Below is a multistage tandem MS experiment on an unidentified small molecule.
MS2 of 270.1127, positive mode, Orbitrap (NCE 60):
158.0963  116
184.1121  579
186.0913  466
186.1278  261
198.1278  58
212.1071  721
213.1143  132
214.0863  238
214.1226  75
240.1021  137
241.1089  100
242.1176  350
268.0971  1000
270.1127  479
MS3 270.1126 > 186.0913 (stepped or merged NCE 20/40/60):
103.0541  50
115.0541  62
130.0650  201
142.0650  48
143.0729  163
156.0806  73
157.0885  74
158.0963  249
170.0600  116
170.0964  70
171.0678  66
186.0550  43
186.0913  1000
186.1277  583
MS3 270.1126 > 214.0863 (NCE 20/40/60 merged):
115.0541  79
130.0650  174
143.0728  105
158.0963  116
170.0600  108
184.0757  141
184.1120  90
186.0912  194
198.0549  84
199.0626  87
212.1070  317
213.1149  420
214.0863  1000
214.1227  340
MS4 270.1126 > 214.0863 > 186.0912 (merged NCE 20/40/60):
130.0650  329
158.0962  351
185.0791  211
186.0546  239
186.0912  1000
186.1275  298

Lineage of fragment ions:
C16H16NO3+ -(C4H4O2)-> C12H12NO+
C16H16NO3+ -(C3H4O)-> C13H12NO2+ -(CO)-> C12H12NO+
Adduct	[M+H]+
Formula	C16H15NO3
Class	Phenylpropanoids and polyketides > Coumarins and derivatives
Smiles	O=Cc1cc2cc3c4c(c2oc1=O)CCCN4CCC3
